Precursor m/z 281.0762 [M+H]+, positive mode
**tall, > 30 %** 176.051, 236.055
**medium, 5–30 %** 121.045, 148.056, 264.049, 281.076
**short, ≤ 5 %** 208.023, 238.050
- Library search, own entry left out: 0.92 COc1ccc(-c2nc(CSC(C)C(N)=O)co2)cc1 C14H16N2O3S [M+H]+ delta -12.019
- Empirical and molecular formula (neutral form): C13H13FN2O2S
- Identity: 2-({[2-(4-fluorophenyl)-1,3-oxazol-4-yl]methyl}sulfanyl)propanamide
- What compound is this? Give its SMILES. CC(SCc1coc(-c2ccc(F)cc2)n1)C(N)=O
- Which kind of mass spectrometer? Bruker timsTOF Pro 2
- Which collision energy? 20 eV
- Collision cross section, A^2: 158.4
